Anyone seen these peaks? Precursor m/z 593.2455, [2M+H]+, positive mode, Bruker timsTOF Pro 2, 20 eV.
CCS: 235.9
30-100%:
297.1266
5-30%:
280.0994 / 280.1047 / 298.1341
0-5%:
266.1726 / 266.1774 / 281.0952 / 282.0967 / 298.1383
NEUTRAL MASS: 296.1195
FORMULA: C14H20N2O3S
PRECURSOR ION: C28H41N4O6S2+
SMILES: CCc1ccc(S(=O)(=O)NC2CCCC2C(N)=O)cc1
NAME: 2-(4-ethylbenzenesulfonamido)cyclopentane-1-carboxamide
